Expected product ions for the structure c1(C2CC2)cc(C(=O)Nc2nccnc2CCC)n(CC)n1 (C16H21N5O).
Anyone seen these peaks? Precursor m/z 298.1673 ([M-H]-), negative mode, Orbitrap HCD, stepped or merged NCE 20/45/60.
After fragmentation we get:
- strong (30-100%): 298.1674,107.0610
- medium (5-30%): 68.0500,162.0668
- weak (0-5%): 133.0277,40.0188
